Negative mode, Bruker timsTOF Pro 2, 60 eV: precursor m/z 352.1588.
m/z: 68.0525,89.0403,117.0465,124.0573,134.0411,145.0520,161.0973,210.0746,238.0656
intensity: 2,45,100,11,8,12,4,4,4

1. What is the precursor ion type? [M-H]-
2. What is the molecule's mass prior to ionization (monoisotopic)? 353.1652
3. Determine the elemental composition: C19H20FN5O
4. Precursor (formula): C19H19FN5O-
5. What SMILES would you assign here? Cc1ccc(F)cc1NC(=O)C(C(C)C)n1nnc(-c2ccccc2)n1
